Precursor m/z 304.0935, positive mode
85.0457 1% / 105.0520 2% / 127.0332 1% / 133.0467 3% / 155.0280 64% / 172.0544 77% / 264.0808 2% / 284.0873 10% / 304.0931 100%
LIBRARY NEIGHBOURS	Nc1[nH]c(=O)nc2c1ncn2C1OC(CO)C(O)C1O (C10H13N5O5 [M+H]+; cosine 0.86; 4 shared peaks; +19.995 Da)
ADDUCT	[M+H]+
NEUTRAL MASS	303.0853
FORMULA	C12H15F2N3O2S
NEUTRAL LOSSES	FH (hydrogen fluoride) to 284.0873
RDBE	6
SMILES	Cc1nc(CNC(=O)CC2CC(F)(F)C2)sc1C(N)=O
INSTRUMENT	Bruker timsTOF Pro 2
COLLISION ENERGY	20 eV
CCS	165.9
